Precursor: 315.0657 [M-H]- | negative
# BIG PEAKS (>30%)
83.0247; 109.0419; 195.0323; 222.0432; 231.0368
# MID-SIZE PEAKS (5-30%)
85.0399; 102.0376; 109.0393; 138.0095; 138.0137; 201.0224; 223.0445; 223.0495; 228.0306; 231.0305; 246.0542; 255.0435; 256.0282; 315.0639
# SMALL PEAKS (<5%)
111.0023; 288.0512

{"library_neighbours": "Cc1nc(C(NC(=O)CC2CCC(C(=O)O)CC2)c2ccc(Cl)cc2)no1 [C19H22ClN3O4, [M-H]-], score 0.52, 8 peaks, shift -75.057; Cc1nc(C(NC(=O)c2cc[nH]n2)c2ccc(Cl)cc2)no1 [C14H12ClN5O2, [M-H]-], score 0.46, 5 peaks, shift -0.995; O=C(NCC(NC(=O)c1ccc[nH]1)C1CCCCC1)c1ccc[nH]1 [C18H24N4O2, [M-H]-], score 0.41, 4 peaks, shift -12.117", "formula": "C15H13ClN4O2", "smiles": "Cc1nc(C(NC(=O)c2ccc[nH]2)c2ccc(Cl)cc2)no1", "name": "N-[(4-chlorophenyl)(5-methyl-1,2,4-oxadiazol-3-yl)methyl]-1H-pyrrole-2-carboxamide", "instrument": "Bruker timsTOF Pro 2", "collision_energy": "stepped 20/40/60 eV", "ccs": "170.3"}
